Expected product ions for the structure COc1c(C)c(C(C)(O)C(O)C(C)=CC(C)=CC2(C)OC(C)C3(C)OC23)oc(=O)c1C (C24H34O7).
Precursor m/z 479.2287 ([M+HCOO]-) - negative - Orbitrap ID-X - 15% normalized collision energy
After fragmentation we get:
High [> 30 %]: m/z 197.0815 / 44.9978
Mid [5–30 %]: m/z 479.2290
Low [≤ 5 %]: m/z 165.0555 / 182.0582
